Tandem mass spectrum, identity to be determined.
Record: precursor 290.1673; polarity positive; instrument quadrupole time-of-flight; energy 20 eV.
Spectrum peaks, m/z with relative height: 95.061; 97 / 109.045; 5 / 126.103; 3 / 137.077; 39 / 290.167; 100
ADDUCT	[M+H]+
PRECURSOR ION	C16H21FN3O+
FRAGMENTS	137.077 C9H10F+; 109.045 C7H6F+; 95.061 C5H7N2+
DIAGNOSTIC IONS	109.045 = fluorobenzyl
FORMULA	C16H20FN3O
GROUPS	amide, benzene ring, imidazole, aryl fluoride
SMILES	CN(Cc1nccn1C)C(=O)C(C)(C)c1ccccc1F
NAME	2-(2-fluorophenyl)-N,2-dimethyl-N-[(1-methyl-1H-imidazol-2-yl)methyl]propanamide
